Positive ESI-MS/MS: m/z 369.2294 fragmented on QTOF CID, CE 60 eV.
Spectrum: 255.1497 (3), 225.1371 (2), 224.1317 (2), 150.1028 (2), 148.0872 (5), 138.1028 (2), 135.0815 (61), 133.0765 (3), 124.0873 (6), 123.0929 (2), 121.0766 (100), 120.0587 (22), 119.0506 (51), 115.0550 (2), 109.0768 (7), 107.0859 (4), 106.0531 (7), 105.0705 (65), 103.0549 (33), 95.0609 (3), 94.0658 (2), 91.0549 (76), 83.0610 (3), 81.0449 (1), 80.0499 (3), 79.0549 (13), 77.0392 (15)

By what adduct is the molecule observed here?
[M+H]+
What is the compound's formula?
C21H28N4O2
Compound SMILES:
COCc1ccc(CN2CC(NC(=O)C3CC3)C(c3nccn3C)C2)cc1
